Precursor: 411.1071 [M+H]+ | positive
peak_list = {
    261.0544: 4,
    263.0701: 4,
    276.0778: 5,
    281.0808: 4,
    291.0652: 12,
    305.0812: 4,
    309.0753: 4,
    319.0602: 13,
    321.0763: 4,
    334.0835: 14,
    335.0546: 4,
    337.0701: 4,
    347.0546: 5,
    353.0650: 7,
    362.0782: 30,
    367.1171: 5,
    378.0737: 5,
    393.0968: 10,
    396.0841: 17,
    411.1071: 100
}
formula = C22H18O8
np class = Shikimates and Phenylpropanoids / Lignans / Arylnaphthalene and aryltetralin lignans
groups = lactone; phenol; methoxy; benzene ring
smiles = COc1cc(-c2c3c(c(O)c4cc5c(cc24)OCO5)COC3=O)cc(OC)c1OC
name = Dehydropodophyllotoxin
instrument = Orbitrap ID-X
collision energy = NCE 20/45/60 merged
